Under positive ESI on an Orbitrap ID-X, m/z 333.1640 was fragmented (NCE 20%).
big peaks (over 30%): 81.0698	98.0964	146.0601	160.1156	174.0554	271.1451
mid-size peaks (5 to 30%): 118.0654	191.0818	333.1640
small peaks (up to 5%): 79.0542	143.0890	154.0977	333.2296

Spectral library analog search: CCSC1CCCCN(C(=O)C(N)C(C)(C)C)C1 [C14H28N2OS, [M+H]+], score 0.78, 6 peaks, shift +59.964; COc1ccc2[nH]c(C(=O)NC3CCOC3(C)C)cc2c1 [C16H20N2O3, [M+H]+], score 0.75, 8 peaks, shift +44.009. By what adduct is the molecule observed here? [M+H]+. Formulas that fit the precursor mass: C10H26ClFN6OS (+1.8 ppm), C15H22F6O (-2.3 ppm), C18H24N2O2S (+2.6 ppm), C15H28ClF3S (+4.5 ppm); 27 CHNOPSFCl formulas within 5 ppm. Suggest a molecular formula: C18H24N2O2S. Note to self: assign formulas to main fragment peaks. 271.1451 C16H19N2O2+, 191.0818 C10H11N2O2+, 174.0554 C10H8NO2+, 160.1156 C8H18NS+, 146.0601 C9H8NO+, 118.0654 C8H8N+, 98.0964 C6H12N+, 81.0698 C6H9+. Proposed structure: C1CCCC(SCC)CN1C(=O)CN1C(=O)Cc2ccccc21.
